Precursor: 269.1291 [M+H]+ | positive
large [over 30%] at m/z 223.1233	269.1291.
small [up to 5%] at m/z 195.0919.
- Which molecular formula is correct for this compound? C16H16N2O2
- Substructures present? carboxylic acid, benzene ring, pyridine, pyrrolidine
- Putative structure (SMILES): O=C(O)c1cccc(N2CCC(c3ccccc3)C2)n1
- Instrument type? Orbitrap ID-X
- Energy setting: NCE 20%
